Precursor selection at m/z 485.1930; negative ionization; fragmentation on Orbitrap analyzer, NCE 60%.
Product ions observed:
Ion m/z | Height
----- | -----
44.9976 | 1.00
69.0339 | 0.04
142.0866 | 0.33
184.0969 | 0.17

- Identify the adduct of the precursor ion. [M+HCOO]-
- Possible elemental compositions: C24H28N2O6 (+0.1 ppm), C12H26ClF5N10 (-0.6 ppm), C25H29FN2O2S (+3.2 ppm); 79 CHNOPSFCl formulas within 5 ppm
- Chemical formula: C24H28N2O6
- List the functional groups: amide; lactam; methoxy; benzene ring
- Molecular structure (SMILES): COCCCNC(=O)C1CCC(=O)N(c2ccc3c(c2)OCO3)C1c1ccc(OC)cc1
- Library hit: 1-(2H-1,3-BENZODIOXOL-5-YL)-2-(4-METHOXYPHENYL)-N-(3-METHOXYPROPYL)-6-OXOPIPERIDINE-3-CARBOXAMIDE
